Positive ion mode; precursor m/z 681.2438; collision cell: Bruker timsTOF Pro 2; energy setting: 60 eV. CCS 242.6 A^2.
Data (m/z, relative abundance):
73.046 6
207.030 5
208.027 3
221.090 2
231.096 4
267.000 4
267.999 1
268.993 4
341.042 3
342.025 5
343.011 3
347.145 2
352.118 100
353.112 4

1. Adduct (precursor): [2M+Na]+
2. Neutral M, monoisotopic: 329.1288
3. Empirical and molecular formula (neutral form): C16H16FN5O2
4. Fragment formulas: 352.118 C16H16FN5NaO2+
5. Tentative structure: CN(C(=O)c1nccnc1N)C1CCN(c2ccccc2F)C1=O
